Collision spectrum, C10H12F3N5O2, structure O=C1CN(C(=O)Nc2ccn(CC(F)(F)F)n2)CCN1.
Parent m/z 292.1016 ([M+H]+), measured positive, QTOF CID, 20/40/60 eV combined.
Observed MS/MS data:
{"mz_array": [73.077, 99.056, 101.071, 122.036, 127.051, 166.060, 172.033, 192.039, 235.081, 246.097, 264.108, 292.102], "intensity_array": [15, 78, 47, 44, 18, 12, 26, 100, 17, 6, 44, 73], "annotation": ["C3H9N2+", "C4H7N2O+", "C4H9N2O+", "", "C5H7N2O2+", "C5H7F3N3+", "", "C6H5F3N3O+", "C8H10F3N4O+", "C9H11F3N5+", "C9H13F3N5O+", "C10H13F3N5O2+"]}
